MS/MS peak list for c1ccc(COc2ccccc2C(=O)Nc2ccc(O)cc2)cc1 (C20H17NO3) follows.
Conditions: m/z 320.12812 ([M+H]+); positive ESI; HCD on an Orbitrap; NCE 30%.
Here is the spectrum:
strong (>30%): 91.05392
medium (5-30%): 121.02814 200.10692
weak (<5%): 107.04887 122.05977
